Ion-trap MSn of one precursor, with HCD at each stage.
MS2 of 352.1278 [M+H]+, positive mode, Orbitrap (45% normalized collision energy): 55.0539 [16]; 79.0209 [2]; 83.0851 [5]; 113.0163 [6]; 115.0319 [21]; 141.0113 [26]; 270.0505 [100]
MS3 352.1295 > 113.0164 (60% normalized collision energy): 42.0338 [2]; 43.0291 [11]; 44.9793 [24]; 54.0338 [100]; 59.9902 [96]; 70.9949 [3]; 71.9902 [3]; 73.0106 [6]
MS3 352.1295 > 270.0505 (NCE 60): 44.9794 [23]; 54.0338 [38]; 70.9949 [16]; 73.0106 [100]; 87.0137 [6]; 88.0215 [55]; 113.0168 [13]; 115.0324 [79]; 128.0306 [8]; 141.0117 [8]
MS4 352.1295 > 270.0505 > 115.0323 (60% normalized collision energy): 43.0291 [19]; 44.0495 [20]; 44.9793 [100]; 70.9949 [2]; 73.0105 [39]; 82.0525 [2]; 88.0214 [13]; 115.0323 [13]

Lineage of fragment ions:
C17H20F2N3OS+ -(C13H15F2NO)-> C4H5N2S+
C17H20F2N3OS+ -(C6H10)-> C11H10F2N3OS+ -(C7H3F2NO)-> C4H7N2S+
FORMULA	C17H19F2N3OS
SMILES	Cc1nc(NC2CCCCC2)sc1C(=O)Nc1ccc(F)cc1F
